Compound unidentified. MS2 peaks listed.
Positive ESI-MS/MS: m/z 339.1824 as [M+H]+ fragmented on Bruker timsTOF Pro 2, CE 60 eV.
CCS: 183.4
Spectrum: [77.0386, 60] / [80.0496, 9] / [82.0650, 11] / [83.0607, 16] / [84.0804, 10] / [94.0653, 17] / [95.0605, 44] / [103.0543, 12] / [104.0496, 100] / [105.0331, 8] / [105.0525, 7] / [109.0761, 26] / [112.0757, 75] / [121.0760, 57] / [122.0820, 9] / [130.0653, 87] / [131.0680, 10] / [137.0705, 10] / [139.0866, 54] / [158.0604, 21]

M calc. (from [M+H]+): 339.1824 - 1.0073 = 338.1751 Da
Mass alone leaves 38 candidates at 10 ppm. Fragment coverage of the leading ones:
C16H23FN4O3 -0.9 ppm, 96%
C17H27N2O3P -2.4 ppm, 96%
C19H22N4O2 +2.5 ppm, 96%
C12H19FN10O +7.1 ppm, 99%
Tied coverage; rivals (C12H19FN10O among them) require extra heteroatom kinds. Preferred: C19H22N4O2, +2.5 ppm, RDBE 11.
Fragment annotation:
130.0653 C9H8N+, loss of C10H15N3O2
121.0760 C7H9N2+, loss of C12H14N2O2
112.0757 C6H10NO+, loss of C13H13N3O
104.0496 C7H6N+, loss of C12H17N3O2
77.0386 C6H5+, loss of C13H18N4O2; phenyl
Formula C19H22N4O2 - structure Cc1cnn(CC2CN(Cc3cc(-c4ccccc4)no3)CCO2)c1.
